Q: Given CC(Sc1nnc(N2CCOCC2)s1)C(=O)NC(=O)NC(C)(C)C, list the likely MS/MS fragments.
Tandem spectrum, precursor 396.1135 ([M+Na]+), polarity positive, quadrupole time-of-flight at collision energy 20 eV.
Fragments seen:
above 30% of base peak: [280.019 [C9H11N3NaO2S2+],323.024 [C10H12N4NaO3S2+],396.112 [C14H23N5NaO3S2+]]
5-30%: [258.036 [C9H12N3O2S2+],282.012 [C9H8N5O2S2+],325.019]
below 5%: [260.035,297.045 [C9H14N4NaO2S2+]]
CCS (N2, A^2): 197.6
